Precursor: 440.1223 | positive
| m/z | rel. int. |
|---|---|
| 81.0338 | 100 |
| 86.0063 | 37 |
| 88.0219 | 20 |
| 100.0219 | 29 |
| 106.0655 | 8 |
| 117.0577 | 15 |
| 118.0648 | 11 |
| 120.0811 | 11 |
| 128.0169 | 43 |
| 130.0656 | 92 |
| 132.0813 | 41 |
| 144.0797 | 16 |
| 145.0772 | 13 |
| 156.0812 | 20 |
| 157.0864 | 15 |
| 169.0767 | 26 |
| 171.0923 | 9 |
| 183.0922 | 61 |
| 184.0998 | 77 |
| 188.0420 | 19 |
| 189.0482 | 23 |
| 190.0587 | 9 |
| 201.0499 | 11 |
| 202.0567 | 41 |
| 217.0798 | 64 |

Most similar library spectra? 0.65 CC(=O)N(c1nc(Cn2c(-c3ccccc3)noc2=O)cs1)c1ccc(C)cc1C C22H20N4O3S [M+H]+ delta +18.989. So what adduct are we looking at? [M+H]+. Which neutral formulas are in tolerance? C23H16F3N3O3 (+1.5 ppm), C21H21N5O2S2 (+3.1 ppm), C14H22ClF4N3O6 (+3.9 ppm), C18H25ClF2NO5P (+5.3 ppm); 249 CHNOPSFCl formulas within 10 ppm. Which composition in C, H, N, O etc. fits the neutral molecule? C21H21N5O2S2. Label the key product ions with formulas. 217.0798 C12H13N2S+, 202.0567 C11H10N2S+, 189.0482 C10H9N2S+, 132.0813 C9H10N+, 130.0656 C9H8N+, 100.0219 C4H6NS+, 86.0063 C3H4NS+, 81.0338 C5H5O+. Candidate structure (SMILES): CCc1ccccc1N(C(C)=O)c1nc(CSc2nncn2Cc2ccco2)cs1. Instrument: Bruker timsTOF Pro 2. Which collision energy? 60 eV. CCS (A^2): 197.1.
